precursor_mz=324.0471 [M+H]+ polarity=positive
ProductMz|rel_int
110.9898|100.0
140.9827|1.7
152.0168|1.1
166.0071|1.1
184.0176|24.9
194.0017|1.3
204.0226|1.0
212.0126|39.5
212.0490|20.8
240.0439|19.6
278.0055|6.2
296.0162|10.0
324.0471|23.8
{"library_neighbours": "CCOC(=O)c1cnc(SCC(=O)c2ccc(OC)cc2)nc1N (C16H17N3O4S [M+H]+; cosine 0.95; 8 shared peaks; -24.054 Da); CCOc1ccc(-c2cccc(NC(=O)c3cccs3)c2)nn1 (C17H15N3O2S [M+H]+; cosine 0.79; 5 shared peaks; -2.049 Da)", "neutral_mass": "323.0398", "formula": "C13H13N3O3S2", "precursor_ion": "C13H14N3O3S2+", "fragments": "240.0439 C9H10N3O3S+; 212.0490 C8H10N3O2S+; 212.0126 C7H6N3O3S+; 184.0176 C6H6N3O2S+; 110.9898 C5H3OS+", "rdbe": "9", "groups": "ester; ketone; thioether; thiophene; pyrimidine", "smiles": "CCOC(=O)c1cnc(SCC(=O)c2cccs2)nc1N", "instrument": "Orbitrap ID-X", "collision_energy": "NCE 30"}
